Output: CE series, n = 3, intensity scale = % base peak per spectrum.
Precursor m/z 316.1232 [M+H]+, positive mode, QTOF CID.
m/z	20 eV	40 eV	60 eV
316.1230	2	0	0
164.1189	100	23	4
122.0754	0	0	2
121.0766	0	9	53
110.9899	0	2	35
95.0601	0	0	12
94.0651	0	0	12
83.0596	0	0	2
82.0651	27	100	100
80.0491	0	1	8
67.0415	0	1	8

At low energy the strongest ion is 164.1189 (C9H14N3+), but at high energy 82.0651 (C5H8N+) outgrows it.
- Write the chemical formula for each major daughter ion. 164.1189 C9H14N3+; 121.0766 C7H9N2+; 95.0601 C5H7N2+; 94.0651 C6H8N+; 82.0651 C5H8N+
- Candidate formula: C15H17N5OS
- Structure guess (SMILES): c1ccc(-c2nnc(C(C)N3CC(n4cc(C)cn4)C3)o2)s1
